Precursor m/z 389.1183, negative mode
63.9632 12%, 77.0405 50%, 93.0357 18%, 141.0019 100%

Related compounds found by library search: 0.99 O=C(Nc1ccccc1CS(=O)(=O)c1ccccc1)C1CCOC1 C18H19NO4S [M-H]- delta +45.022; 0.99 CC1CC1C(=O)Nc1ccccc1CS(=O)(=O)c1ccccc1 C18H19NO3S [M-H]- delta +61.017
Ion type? [M+HCOO]-
What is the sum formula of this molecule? C18H20N2O3S
Main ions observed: 141.0019 C6H5O2S-, 77.0405 C6H5-, 63.9632 O2S-
Which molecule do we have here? 2-({3-[(benzenesulfonyl)methyl]phenyl}amino)-N-cyclopropylacetamide
2D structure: S(=O)(=O)(Cc1cccc(NCC(=O)NC2CC2)c1)c1ccccc1
Instrument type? Bruker timsTOF Pro 2
Collision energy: 60 eV
Collision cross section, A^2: 183.5
